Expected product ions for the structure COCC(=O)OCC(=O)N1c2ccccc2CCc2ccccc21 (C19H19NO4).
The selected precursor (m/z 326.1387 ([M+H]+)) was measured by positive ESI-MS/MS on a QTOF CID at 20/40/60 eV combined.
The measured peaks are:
strong (>30%): 193.089 [C14H11N+] 208.113 [C15H14N+] 236.108 [C16H14NO+] 266.118 [C17H16NO2+]
medium (5-30%): 180.082 [C13H10N+] 192.082 [C14H10N+] 206.097 [C15H12N+] 207.104 [C15H13N+] 218.097 [C16H12N+] 220.077 [C15H10NO+]
weak (<5%): 91.055 [C7H7+] 130.066 [C9H8N+] 167.075 [C12H9N+] 204.082 [C15H10N+] 217.090 [C16H11N+] 221.083 [C12H13O4+] 326.140 [C19H20NO4+]
Collision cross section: 173.8
